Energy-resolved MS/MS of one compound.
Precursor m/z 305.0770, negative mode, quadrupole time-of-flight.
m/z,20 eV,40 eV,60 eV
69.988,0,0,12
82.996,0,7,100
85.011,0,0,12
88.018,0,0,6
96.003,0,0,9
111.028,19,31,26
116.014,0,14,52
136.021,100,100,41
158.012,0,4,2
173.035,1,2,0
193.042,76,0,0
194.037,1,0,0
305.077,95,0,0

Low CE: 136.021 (C7H3FNO-) most intense. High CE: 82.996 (C4H3S-) most intense.
Question: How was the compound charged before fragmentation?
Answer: [M-H]-
Question: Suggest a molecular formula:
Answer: C15H15FN2O2S
Question: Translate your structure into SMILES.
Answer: CCc1ccsc1C(=O)Nc1ccc(F)c(C(=O)NC)c1
